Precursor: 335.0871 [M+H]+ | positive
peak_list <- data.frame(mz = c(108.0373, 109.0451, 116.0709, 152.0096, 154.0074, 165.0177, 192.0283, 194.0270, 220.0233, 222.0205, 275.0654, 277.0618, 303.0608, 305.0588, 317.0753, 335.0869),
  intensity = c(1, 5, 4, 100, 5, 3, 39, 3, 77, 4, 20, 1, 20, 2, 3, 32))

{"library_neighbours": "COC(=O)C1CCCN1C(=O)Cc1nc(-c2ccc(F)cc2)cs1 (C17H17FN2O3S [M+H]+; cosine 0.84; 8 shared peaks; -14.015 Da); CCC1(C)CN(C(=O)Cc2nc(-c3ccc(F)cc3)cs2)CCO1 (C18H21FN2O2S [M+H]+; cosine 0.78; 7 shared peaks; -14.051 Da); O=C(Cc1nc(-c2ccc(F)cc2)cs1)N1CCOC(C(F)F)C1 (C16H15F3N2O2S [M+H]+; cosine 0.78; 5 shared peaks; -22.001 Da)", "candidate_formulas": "C18H19ClO2S (+1.2 ppm), C13H22ClF3S2 (-1.6 ppm), C10H15ClN6O5 (+1.7 ppm), C16H15FN2O3S (+3.2 ppm), C16H18N2O2S2 (-3.4 ppm); 99 CHNOPSFCl formulas within 10 ppm", "formula": "C16H15FN2O3S", "diagnostic_ions": "109.0451 = fluorobenzyl", "smiles": "C(=O)(OC)C1(NC(=O)Cc2nc(-c3ccc(F)cc3)cs2)CC1", "instrument": "Bruker timsTOF Pro 2", "collision_energy": "stepped 20/40/60 eV", "ccs": "175.8"}
